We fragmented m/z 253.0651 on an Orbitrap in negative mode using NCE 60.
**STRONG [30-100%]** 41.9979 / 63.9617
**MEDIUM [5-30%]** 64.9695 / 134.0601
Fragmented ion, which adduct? [M-H]-
Formulas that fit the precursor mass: C11H14N2O3S (-0.5 ppm), C14H10F4 (+2.0 ppm), C6H15ClN6OS (+2.8 ppm), C12H7FN6 (+3.0 ppm); 12 CHNOPSFCl formulas within 5 ppm
What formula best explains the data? C11H14N2O3S
Can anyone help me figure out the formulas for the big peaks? 41.9979 CNO-
Translate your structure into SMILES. Cc1ccc(S(=O)(=O)NC2CC2)cc1C(N)=O
